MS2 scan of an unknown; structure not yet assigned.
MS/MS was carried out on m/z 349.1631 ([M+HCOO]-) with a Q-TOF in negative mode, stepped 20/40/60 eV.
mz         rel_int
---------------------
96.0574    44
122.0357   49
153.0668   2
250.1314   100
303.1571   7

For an [M+HCOO]- ion, the uncharged species has mass 349.1631 - 44.9982 = 304.1649 Da.
Mass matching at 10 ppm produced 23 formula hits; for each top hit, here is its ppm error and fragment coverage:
C14H20N6O2 +0.4 ppm, 100%
C9H21ClN10 +3.2 ppm, 100%
C13H24N2O6 +4.8 ppm, 100%
Both C14H20N6O2 and C9H21ClN10 account for the product ions equally. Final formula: C14H20N6O2 (+0.4 ppm, RDBE 8).
Explained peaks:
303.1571 C14H19N6O2-, loss of formic acid from the adduct (CH2O2)
250.1314 C11H16N5O2-, loss of C4H5NO2
122.0357 C5H4N3O-, loss of C10H17N3O3
96.0574 C4H6N3-, loss of C11H15N3O4
Substructure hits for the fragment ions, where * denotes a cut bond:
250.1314 *n1nc(NC(=O)NCC2CC(=O)N(C)C2)cc1C
122.0357 *C(=O)Nc1cc(C)n(*)n1
96.0574 *Nc1cc(C)n(*)n1
Compound: Cc1cc(NC(=O)NCC2CC(=O)N(C)C2)nn1CCC#N; Formula: C14H20N6O2
